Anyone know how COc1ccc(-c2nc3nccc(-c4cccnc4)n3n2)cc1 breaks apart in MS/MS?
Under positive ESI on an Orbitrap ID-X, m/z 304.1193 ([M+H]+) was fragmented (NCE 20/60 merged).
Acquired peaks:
108.0569 = 2
122.0599 = 4
130.0525 = 5
156.0555 = 12
157.0634 = 20
174.0663 = 4
261.1010 = 14
288.0883 = 3
289.0961 = 14
304.1193 = 100
